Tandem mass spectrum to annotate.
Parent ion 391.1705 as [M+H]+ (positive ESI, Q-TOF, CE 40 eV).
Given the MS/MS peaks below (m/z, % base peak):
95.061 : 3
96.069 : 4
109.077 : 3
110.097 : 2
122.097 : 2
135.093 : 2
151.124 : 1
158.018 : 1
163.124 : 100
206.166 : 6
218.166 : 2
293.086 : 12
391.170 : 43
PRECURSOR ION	C20H25ClFN4O+
FORMULA	C20H24ClFN4O
RDBE	10
GROUPS	lactam, tertiary amine, benzene ring, piperidine, imidazole, aryl fluoride, aryl chloride
SMILES	Cn1ccnc1CC1CCN(C2CCN(c3ccc(F)c(Cl)c3)C2=O)CC1
